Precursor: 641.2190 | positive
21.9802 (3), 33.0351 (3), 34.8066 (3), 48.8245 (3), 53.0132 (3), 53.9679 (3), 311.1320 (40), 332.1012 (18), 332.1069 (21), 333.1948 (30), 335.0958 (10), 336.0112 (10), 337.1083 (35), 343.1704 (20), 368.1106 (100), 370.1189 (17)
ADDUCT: [2M+Na]+
FORMULA: C14H19N3O3S
SMILES: CCc1noc(CN(C)S(=O)(=O)c2ccc(C)c(C)c2)n1
INSTRUMENT: Bruker timsTOF Pro 2
COLLISION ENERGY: 20 eV
CCS: 235.6
